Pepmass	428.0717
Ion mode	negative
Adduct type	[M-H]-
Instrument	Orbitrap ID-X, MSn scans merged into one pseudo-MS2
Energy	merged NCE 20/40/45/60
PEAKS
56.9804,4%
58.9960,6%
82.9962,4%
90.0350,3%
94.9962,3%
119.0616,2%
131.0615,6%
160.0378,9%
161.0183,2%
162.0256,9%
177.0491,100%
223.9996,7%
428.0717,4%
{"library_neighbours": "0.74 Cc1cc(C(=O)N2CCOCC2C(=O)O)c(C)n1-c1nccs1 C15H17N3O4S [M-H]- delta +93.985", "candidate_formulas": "C18H18F3N3O2S2 (-0.6 ppm), C15H15Cl2F2N9 (-1.3 ppm), C23H15N3O4S (+1.5 ppm), C11H16ClF3N9O2P (-3.6 ppm); 136 CHNOPSFCl formulas within 5 ppm", "formula": "C18H18F3N3O2S2", "fragments": "223.9996 C7H5F3NO2S-, 177.0491 C9H9N2S-, 162.0256 C8H6N2S-, 90.0350 C6H4N-, 82.9962 C4H3S-", "smiles": "Cc1nn(CCNS(=O)(=O)c2cccc(C(F)(F)F)c2)c(C)c1-c1ccsc1"}
